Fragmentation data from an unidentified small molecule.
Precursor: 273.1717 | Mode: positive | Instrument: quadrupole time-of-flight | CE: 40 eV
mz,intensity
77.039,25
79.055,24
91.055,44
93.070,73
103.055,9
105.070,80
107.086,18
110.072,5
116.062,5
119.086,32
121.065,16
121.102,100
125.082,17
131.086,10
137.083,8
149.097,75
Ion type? [M+H]+
Neutral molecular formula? C15H20N4O
Structure, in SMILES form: c1(C)nnc(NCc2c(C)cc(CO)cc2C)nc1C
Annotated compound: (4-{[(5,6-dimethyl-1,2,4-triazin-3-yl)amino]methyl}-3,5-dimethylphenyl)methanol
